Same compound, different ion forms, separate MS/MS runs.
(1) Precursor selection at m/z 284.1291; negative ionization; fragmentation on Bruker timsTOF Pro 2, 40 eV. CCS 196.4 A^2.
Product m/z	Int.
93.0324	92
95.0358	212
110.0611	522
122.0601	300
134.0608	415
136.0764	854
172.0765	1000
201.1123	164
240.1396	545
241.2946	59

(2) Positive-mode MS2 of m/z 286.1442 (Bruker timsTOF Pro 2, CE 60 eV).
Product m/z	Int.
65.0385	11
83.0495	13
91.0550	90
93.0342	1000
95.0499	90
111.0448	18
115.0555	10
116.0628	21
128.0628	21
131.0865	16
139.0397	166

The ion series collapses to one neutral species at 285.1364 from 284.1291 as [M-H]-, 285.1369 from 286.1442 as [M+H]+.
FORMULA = C17H19NO3
FRAGMENTS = from the [M+H]+ precursor, 139.0397 C7H7O3+; 95.0499 C6H7O+; 93.0342 C6H5O+; 91.0550 C7H7+
SMILES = CC(c1ccc(C(=O)O)o1)N1CCC(c2ccccc2)C1
